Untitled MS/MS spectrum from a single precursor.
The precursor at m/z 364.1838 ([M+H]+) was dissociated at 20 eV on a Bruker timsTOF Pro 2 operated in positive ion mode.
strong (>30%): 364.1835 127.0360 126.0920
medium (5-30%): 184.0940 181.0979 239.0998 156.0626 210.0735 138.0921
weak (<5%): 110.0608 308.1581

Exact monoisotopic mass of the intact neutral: 363.1758
Deduce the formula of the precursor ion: C19H24F2N3O2+
Assign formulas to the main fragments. 239.0998 C12H13F2N2O+, 210.0735 C11H10F2NO+, 184.0940 C10H12F2N+, 181.0979 C9H13N2O2+, 156.0626 C8H8F2N+, 127.0360 C7H5F2+, 126.0920 C7H12NO+
How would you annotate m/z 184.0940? C10H12F2N+
Neutral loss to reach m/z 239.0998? C7H11NO
Formula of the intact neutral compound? C19H23F2N3O2
How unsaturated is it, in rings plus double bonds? 9
Which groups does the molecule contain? urea, benzene ring, aryl fluoride
Identify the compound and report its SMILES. CCc1noc(CC)c1CNC(=O)N(Cc1ccc(F)cc1F)C1CC1
